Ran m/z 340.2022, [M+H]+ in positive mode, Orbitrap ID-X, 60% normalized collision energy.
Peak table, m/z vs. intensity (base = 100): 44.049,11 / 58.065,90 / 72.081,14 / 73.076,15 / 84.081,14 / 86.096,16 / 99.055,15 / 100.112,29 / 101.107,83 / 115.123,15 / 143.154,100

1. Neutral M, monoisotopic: 339.1958
2. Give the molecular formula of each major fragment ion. 143.154 C8H19N2+, 115.123 C6H15N2+, 101.107 C5H13N2+, 100.112 C6H14N+, 99.055 C4H7N2O+, 86.096 C5H12N+, 73.076 C3H9N2+, 58.065 C3H8N+
3. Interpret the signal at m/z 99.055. C4H7N2O+
4. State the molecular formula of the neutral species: C17H26FN3O3
5. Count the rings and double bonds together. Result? 6
6. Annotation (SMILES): COc1cc(F)c(NC(=O)N2CCCN(C(C)C)CC2)cc1OC
